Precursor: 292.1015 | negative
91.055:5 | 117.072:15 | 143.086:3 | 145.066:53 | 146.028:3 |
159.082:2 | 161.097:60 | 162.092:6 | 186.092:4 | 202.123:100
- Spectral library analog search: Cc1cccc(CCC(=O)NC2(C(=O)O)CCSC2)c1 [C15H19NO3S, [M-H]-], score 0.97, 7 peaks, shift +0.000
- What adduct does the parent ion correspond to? [M-H]-
- Molecular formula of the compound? C15H19NO3S
- Can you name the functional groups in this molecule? carboxylic acid, amide, thioether, benzene ring
- Inferred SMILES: Cc1ccc(CCC(=O)NC2(C(=O)O)CCSC2)cc1
- Instrument: Bruker timsTOF Pro 2
- Collision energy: 40 eV
- CCS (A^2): 176.5
